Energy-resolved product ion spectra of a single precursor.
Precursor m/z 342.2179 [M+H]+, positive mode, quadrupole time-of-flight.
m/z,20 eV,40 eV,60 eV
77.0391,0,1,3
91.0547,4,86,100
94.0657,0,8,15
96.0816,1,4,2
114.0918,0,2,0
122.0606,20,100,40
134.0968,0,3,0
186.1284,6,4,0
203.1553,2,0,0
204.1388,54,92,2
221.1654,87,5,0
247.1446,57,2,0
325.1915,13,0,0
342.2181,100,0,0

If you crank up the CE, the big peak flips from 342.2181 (C20H28N3O2+) to 91.0547 (C7H7+).
fragments: 325.1915 C20H25N2O2+; 247.1446 C14H19N2O2+; 221.1654 C13H21N2O+; 204.1388 C13H18NO+; 122.0606 C7H8NO+; 94.0657 C6H8N+; 91.0547 C7H7+
formula: C20H27N3O2
smiles: Cc1cc(C)c(C(=O)NC2CN(Cc3ccccc3)CCC2CO)[nH]1
name: N-[1-benzyl-4-(hydroxymethyl)piperidin-3-yl]-3,5-dimethyl-1H-pyrrole-2-carboxamide
